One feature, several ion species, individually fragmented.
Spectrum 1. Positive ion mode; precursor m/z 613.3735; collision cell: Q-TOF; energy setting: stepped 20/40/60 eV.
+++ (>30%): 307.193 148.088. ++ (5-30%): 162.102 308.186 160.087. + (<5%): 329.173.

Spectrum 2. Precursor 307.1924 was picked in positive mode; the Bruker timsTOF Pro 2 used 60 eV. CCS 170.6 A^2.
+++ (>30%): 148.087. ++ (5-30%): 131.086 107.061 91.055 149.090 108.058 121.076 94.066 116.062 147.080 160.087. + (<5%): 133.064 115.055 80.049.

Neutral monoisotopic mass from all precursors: 306.1831 from 613.3735 as [2M+H]+, 306.1851 from 307.1924 as [M+H]+.
FORMULA: C19H22N4
FRAGMENTS: from the [M+H]+ precursor, 148.087 C8H10N3+, 147.080 C8H9N3+, 131.086 C10H11+, 116.062 C9H8+, 91.055 C7H7+
SMILES: Cc1cccc2c1CCC2NCc1cnc2nc(C)cc(C)n12
